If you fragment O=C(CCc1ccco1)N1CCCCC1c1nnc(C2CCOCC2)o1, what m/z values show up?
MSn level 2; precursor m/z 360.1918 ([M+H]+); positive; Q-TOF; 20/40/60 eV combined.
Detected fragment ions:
mz,intensity,formula
360.1917,10,C19H26N3O4+
238.1554,12,C12H20N3O2+
206.1182,22,C12H16NO2+
155.0819,36,C7H11N2O2+
109.0764,3,C6H9N2+
84.0813,100,C5H10N+
81.0342,7,C5H5O+
CCS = 274.5
